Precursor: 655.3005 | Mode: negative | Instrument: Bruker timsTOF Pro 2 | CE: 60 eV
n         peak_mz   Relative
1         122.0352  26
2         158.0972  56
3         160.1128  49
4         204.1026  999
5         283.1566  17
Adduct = [2M-H]-
Formula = C17H20N4O3
Smiles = N(C(=O)N1CCC(c2ccccc2C(=O)O)CC1)c1cnn(C)c1
